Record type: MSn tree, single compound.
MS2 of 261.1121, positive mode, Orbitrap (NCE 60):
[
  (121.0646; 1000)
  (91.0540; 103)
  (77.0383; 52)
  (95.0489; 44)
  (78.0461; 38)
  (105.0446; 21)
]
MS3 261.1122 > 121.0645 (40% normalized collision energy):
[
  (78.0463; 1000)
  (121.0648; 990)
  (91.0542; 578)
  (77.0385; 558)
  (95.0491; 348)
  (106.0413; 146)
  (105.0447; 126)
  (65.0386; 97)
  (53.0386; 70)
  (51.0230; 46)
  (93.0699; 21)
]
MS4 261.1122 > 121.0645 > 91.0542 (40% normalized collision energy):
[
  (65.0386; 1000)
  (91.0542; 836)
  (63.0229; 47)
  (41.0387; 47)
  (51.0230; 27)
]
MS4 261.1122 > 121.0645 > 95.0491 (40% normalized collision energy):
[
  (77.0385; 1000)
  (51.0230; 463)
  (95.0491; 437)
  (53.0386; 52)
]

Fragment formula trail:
C15H17O4+ -(C7H8O3)-> C8H9O+ -(CH2O)-> C7H7+
C15H17O4+ -(C7H8O3)-> C8H9O+ -(C2H2)-> C6H7O+
Precursor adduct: [M+H]+. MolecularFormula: C15H16O4. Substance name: 7,8-Dihydroyangonin. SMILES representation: COc1ccc(CCc2cc(OC)cc(=O)o2)cc1.
